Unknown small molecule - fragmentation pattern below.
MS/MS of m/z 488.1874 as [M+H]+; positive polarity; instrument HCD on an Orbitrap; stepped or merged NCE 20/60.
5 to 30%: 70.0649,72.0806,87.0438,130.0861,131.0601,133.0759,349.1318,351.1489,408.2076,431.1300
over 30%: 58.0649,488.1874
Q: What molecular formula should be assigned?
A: C25H25N7O2S
Q: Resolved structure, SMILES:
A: CN1CCN(c2ccc3nc(-c4ccc5nc(-c6ccc(S(N)(=O)=O)cc6)[nH]c5c4)[nH]c3c2)CC1
Q: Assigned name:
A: 4-(5-(4-Methylpiperazin-1-yl)-1H,1'H-[2,5'-bibenzo[d]imidazol]-2'-yl)benzenesulfonamide
